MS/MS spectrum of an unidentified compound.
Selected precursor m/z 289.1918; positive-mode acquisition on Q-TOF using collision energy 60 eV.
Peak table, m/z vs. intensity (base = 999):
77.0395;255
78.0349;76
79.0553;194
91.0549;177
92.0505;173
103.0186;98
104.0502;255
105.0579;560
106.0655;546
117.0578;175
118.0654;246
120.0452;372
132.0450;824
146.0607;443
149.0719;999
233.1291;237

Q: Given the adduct [M+H]+, what is the neutral mass? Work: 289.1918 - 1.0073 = 288.1845 Da.
We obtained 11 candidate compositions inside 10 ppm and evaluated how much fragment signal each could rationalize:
C17H24N2O2 +2.6 ppm, 100%
C12H25ClN6 +5.6 ppm, 56%
C10H21FN8O +7.9 ppm, 42%
Looks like C17H24N2O2 is the answer: fragments fit, +2.6 ppm, RDBE 7.
Assigned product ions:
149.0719 C8H9N2O+, loss of C9H16O
146.0607 C9H8NO+, loss of C8H17NO
132.0450 C8H6NO+, loss of C9H19NO
120.0452 C7H6NO+, loss of C10H19NO
106.0655 C7H8N+, loss of C10H17NO2
105.0579 C7H7N+, loss of C10H18NO2
104.0502 C7H6N+, loss of C10H19NO2
Suggested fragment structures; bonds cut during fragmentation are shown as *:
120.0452 *NC(=O)c1ccc(*)cc1
The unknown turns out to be N-(oxan-3-yl)-4-(piperidin-1-yl)benzamide; its formula is C17H24N2O2 and its SMILES is O=C(NC1CCCOC1)c1ccc(N2CCCCC2)cc1.
